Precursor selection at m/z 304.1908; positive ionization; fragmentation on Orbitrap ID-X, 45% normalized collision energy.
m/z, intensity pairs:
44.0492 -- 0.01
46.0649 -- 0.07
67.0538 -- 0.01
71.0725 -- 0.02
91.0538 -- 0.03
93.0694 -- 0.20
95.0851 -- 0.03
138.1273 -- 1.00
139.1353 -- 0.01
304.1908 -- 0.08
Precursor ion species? [M]+. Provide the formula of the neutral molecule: C18H26NO3+. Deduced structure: C[N+]1(C)C2CCC1CC(OC(=O)C(CO)c1ccccc1)C2. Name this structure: Methylatropine.
